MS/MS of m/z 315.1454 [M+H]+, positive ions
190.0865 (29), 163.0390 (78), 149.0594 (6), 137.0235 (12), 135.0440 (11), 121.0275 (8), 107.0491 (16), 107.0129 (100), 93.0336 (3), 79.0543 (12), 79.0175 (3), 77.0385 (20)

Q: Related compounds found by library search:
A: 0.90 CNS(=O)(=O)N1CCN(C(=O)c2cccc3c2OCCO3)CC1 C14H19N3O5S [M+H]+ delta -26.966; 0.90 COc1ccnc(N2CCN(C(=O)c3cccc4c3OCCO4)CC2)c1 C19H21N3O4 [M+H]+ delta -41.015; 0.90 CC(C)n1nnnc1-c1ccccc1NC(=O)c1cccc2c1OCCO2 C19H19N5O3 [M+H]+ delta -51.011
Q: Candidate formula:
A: C16H18N4O3
Q: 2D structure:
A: O=C(c1cccc2c1OCCO2)N1CCCC1Cn1ccnn1
Q: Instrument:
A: Bruker timsTOF Pro 2
Q: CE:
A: 60 eV
Q: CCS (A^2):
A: 171.2
